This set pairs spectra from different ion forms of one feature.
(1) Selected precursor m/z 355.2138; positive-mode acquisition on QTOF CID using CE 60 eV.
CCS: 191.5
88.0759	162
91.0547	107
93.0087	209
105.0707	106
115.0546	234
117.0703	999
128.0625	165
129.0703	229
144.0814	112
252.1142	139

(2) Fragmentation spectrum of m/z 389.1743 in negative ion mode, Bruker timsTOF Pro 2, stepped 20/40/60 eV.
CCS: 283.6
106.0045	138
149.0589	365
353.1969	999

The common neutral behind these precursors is 354.2065 from 355.2138 as [M+H]+, 354.2049 from 389.1743 as [M+Cl]-.
What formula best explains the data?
C20H26N4O2
Major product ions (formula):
from the [M+H]+ precursor, 129.0703 C10H9+; 128.0625 C10H8+; 117.0703 C9H9+; 115.0546 C9H7+; 93.0087 C4HN2O+
Please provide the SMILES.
Cc1ccc(C(CNc2oc(C(C)C)nc2C#N)N2CCOCC2)cc1
